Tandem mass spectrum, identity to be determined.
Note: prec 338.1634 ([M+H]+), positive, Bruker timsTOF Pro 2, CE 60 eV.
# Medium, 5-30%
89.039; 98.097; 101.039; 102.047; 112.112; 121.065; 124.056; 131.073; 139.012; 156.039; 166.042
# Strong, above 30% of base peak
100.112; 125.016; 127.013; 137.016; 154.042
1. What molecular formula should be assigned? C17H24ClN3O2
2. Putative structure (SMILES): CC1CCCN(C(=O)CNC(C)(C(N)=O)c2cccc(Cl)c2)C1
